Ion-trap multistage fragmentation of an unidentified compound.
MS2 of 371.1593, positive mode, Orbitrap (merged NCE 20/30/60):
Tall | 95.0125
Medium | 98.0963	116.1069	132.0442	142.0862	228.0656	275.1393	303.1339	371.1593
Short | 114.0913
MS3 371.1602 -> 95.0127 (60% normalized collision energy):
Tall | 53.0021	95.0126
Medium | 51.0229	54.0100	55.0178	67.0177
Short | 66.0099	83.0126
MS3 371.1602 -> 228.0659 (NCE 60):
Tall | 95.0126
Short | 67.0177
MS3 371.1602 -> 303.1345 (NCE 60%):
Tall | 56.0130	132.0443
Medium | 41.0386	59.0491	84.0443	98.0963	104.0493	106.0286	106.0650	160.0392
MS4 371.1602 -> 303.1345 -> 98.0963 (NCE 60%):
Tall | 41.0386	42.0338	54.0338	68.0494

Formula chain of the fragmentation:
C20H23N2O5+ -(C15H20N2O3)-> C5H3O2+
C20H23N2O5+ -(C7H13NO2)-> C13H10NO3+
C20H23N2O5+ -(C4H4O)-> C16H19N2O4+ -(C10H7NO4)-> C6H12N+
Adduct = [M+H]+
Formula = C20H22N2O5
Smiles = CC1CN(C(=O)C2CN(C(=O)c3ccco3)c3ccccc3O2)CC(C)O1
